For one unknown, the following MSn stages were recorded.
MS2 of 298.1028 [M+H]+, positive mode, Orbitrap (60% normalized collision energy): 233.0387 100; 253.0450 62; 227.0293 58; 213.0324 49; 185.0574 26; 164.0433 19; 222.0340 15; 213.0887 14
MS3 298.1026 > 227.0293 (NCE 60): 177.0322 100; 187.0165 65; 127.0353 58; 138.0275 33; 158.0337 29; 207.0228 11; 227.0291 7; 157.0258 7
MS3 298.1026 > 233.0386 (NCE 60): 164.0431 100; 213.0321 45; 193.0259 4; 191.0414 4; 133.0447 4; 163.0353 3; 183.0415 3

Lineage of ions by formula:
C13H14F6N+ -(C4H9N)-> C9H5F6+
C13H14F6N+ -(C2H8FN)-> C11H6F5+
{"formula": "C13H13F6N", "smiles": "c1c(C2CCCCN2)cc(C(F)(F)F)cc1C(F)(F)F"}
